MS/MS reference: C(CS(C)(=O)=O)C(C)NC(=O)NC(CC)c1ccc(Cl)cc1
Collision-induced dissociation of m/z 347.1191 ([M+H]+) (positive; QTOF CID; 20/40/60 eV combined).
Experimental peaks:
mz = { 152.075, 125.016, 81.001, 135.048, 153.047, 195.081, 89.039, 62.990, 178.054 };
intensity = { 100, 94, 64, 28, 27, 7, 4, 3, 2 };
assignment = ["C5H14NO2S+", "C7H6Cl+", "CH5O2S+", "C5H11O2S+", "C9H10Cl+", "", "C7H5+", "CH3OS+", "C6H12NO3S+"]
CCS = 179.5
